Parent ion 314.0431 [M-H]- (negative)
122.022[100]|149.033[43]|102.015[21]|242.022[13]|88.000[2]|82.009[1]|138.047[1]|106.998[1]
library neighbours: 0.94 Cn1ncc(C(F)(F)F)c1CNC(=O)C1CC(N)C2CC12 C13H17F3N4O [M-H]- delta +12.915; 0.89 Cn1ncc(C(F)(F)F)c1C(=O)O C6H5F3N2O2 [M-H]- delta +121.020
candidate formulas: C9H12F3N3O4S (+1.0 ppm), C20H10FNS (-4.5 ppm), C15H7F6N (+6.7 ppm); 72 CHNOPSFCl formulas within 10 ppm
formula: C9H12F3N3O4S
precursor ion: C9H11F3N3O4S-
fragments: 242.022 C6H7F3N3O2S-, 149.033 C5H4F3N2-
name: 2-[N-methyl-1-methyl-4-(trifluoromethyl)-1H-pyrazole-5-sulfonamido]propanoic acid
smiles: CC(C(=O)O)N(C)S(=O)(=O)c1c(C(F)(F)F)cnn1C
instrument: Bruker timsTOF Pro 2
collision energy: 40 eV
ccs: 166.6
